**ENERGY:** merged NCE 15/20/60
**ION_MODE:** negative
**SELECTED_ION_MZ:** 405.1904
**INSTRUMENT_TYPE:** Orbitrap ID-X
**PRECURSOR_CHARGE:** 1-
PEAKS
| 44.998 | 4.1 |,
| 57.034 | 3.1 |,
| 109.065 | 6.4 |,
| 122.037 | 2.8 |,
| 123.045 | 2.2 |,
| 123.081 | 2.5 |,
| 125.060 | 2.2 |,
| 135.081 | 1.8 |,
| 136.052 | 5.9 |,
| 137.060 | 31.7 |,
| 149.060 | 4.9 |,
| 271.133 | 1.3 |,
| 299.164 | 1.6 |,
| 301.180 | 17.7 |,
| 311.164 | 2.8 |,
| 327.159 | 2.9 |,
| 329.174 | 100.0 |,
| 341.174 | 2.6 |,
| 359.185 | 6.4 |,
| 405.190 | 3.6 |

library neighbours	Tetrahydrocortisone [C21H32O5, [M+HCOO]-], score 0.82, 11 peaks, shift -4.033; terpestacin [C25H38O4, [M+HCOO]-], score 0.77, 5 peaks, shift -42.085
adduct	[M+HCOO]-
neutral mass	360.1937
candidate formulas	C9H26ClFN10O2 (+2.6 ppm), C17H24N6O3 (+3.4 ppm), C21H28O5 (-4.1 ppm), C17H24F4N4 (-4.2 ppm); 26 CHNOPSFCl formulas within 5 ppm
formula	C21H28O5
neutral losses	CH2O2 (formic acid from the adduct) to 359.185
np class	Terpenoids > Steroids
smiles	CC12CCC(=O)C=C1CCC1C2C(=O)CC2(C)C1CCC2(O)C(=O)CO
name	cortisone
